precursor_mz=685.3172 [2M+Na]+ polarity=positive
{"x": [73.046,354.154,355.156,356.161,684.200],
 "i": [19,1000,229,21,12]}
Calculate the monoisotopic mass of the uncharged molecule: 331.1644. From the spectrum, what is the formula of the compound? C16H21N5O3. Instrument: Bruker timsTOF Pro 2. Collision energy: stepped 20/40/60 eV. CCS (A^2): 240.5.
